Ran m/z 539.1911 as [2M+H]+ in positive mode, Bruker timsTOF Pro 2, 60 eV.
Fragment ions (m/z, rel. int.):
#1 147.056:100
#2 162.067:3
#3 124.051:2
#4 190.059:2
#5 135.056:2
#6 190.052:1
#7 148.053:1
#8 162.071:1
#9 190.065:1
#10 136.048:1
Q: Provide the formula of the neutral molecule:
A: C13H11N5O2
Q: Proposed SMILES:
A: O=C(NCc1ccc2[nH]c(=O)[nH]c2c1)c1cnccn1
